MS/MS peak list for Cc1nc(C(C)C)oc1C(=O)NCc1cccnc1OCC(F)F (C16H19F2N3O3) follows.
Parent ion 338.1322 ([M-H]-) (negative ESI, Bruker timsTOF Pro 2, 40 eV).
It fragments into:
83.051 (17), 92.050 (11), 119.026 (5), 121.045 (4), 124.076 (100), 145.038 (10), 173.039 (3), 176.040 (31), 177.047 (26), 189.048 (3), 203.025 (2), 219.096 (26), 229.105 (4), 237.086 (5), 295.078 (10), 297.088 (4), 308.086 (3), 338.135 (3)
CCS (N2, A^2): 186.5
